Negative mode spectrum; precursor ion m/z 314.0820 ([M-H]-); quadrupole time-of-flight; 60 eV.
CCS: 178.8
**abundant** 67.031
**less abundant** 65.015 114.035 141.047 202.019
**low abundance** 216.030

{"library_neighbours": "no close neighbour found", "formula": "C15H14ClN5O", "fragments": "202.019 C10H5ClN3-, 67.031 C3H3N2-, 65.015 C3HN2-", "smiles": "O=C(NCCn1ccnc1)c1cc(-c2ccccc2Cl)[nH]n1"}
